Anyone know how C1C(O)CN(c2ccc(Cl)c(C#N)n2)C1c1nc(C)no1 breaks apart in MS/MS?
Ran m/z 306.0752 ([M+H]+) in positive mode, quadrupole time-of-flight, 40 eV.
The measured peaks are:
222.0435 | 0.24 (C10H9ClN3O+)
204.0329 | 1.00 (C10H7ClN3+)
194.0483 | 0.27 (C9H9ClN3+)
178.0179 | 0.06 (C8H5ClN3+)
177.0220 | 0.06 (C9H6ClN2+)
169.0642 | 0.06
166.0173 | 0.28 (C7H5ClN3+)
142.0526 | 0.03
Ion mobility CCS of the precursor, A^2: 164.8
